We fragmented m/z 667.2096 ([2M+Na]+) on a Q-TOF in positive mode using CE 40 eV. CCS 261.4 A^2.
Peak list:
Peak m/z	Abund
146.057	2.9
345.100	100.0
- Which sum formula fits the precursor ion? C28H36N8NaO6S2+
- Predicted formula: C14H18N4O3S
- Double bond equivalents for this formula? 8
- Tentative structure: CC(C)Oc1ccc(S(=O)(=O)N2CCCn3ncnc32)cc1
